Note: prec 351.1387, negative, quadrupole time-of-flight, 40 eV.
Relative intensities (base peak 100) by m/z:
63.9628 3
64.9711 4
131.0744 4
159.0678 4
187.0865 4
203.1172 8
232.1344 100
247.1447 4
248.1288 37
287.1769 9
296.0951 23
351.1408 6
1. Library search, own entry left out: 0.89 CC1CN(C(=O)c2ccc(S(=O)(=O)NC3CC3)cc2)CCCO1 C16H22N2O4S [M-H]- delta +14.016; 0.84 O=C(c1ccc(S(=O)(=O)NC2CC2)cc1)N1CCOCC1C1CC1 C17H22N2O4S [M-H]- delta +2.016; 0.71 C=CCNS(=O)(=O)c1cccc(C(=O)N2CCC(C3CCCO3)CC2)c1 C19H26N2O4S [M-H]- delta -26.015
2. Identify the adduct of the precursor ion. [M-H]-
3. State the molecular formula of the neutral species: C17H24N2O4S
4. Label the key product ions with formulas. 296.0951 C14H18NO4S-; 232.1344 C14H18NO2-; 131.0744 C9H9N-; 64.9711 HO2S-
5. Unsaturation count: 7
6. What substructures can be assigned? amide; sulfonamide; benzene ring
7. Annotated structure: CCN(CC1CCCO1)C(=O)c1ccc(S(=O)(=O)NC2CC2)cc1
